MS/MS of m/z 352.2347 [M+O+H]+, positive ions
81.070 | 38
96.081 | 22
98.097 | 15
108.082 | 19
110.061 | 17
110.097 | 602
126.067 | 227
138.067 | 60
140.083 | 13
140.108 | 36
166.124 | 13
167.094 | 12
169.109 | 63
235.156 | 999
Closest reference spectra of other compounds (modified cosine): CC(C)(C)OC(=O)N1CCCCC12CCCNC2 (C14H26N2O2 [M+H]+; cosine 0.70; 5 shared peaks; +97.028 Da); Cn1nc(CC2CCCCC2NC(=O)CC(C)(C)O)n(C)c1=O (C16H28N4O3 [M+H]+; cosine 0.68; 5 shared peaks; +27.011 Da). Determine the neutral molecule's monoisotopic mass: 335.2321. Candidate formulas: C17H29N5O2 (+1.1 ppm), C15H28F3N5 (+8.4 ppm), C17H34FNO2S (+9.2 ppm); 11 CHNOPSFCl formulas within 10 ppm. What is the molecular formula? C17H29N5O2. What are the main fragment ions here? 235.156 C12H19N4O+; 169.109 C7H13N4O+; 140.108 C8H14NO+; 138.067 C6H8N3O+; 126.067 C5H8N3O+; 110.097 C7H12N+; 81.070 C6H9+. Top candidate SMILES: C1C(OC)CCN1C1CCCC1N(C)Cc1nnc2n1CCOC2. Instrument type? Bruker timsTOF Pro 2. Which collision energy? 40 eV. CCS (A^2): 183.8.
